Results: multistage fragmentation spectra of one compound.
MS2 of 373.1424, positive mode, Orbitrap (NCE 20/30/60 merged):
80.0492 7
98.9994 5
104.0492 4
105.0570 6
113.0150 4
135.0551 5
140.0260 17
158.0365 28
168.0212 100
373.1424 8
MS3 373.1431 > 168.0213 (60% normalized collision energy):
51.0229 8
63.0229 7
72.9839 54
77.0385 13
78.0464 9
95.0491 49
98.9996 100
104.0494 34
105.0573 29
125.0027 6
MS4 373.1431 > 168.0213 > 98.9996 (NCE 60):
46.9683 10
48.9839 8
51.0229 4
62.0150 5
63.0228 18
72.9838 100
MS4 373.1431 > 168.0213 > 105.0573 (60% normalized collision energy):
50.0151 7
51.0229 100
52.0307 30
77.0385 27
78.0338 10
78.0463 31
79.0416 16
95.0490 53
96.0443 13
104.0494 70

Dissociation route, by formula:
C19H22ClN4O2+ -(C11H15N3O)-> C8H7ClNO+ -(CClO)-> C7H7N+
Adduct: [M+H]+
Formula: C19H21ClN4O2
Smiles: CNc1ccc(Cl)c(C(=O)NC2CCN(C(=O)c3ccncc3)CC2)c1
